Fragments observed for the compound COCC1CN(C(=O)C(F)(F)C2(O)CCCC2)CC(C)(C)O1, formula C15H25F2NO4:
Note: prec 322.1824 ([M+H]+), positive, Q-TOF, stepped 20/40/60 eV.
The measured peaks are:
strong (>30%): 322.183
medium (5-30%): 304.172 125.040 284.166 97.045 77.039 290.157 250.125
Ion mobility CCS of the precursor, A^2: 171.2
